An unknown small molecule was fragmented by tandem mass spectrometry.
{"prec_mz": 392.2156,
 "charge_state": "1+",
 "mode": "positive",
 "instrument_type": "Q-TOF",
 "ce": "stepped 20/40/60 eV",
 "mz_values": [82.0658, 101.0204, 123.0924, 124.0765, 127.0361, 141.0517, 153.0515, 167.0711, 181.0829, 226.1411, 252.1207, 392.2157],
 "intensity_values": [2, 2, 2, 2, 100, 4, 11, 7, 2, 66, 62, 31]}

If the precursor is [M+H]+, then M = 392.2156 - 1.0073 = 391.2083 Da.
Mass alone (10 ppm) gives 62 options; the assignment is C21H27F2N3O2, error +3.0 ppm, RDBE 9.
Assign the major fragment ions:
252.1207 C14H16F2NO+, loss of C7H12N2O
226.1411 C13H18F2N+, loss of C8H10N2O2
153.0515 C9H7F2+, loss of C12H21N3O2
141.0517 C8H7F2+, loss of C13H21N3O2
127.0361 C7H5F2+, loss of C14H23N3O2
Proposed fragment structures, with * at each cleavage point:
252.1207 *C(=O)N1CCC(CCc2ccc(F)cc2F)CC1
226.1411 *N1CCC(CCc2ccc(F)cc2F)CC1
153.0515 *C(*)CCc1ccc(F)cc1F
141.0517 *CCc1ccc(F)cc1F
Name: 4-[2-(2,4-difluorophenyl)ethyl]-N-[2-(3,5-dimethyl-1,2-oxazol-4-yl)ethyl]piperidine-1-carboxamide; Formula: C21H27F2N3O2; SMILES: Cc1noc(C)c1CCNC(=O)N1CCC(CCc2ccc(F)cc2F)CC1
